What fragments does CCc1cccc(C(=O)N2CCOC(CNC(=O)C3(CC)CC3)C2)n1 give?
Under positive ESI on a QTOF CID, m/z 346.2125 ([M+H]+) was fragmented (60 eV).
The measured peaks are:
67.054	25
69.070	323
77.039	407
79.054	819
82.066	20
97.065	149
106.066	999
118.052	23
133.076	276
177.104	52
